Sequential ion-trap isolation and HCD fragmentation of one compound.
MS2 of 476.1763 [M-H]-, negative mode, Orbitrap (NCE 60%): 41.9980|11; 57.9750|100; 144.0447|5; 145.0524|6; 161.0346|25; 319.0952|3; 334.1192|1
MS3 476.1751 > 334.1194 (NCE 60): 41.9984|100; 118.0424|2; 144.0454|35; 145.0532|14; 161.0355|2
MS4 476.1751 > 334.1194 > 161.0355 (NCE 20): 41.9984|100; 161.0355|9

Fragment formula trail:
C25H26N5O3S- -(C6H10N2S)-> C19H16N3O3- -(C11H11NO)-> C8H5N2O2-
Question: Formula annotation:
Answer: C25H27N5O3S
Question: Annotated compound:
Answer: N-(3-{[2-(5-METHOXY-1H-INDOL-3-YL)ETHYL]CARBAMOYL}PHENYL)-5-(2-METHYLPROPYL)-1,3,4-THIADIAZOLE-2-CARBOXAMIDE
Question: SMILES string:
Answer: COc1ccc2[nH]cc(CCNC(=O)c3cccc(NC(=O)c4nnc(CC(C)C)s4)c3)c2c1
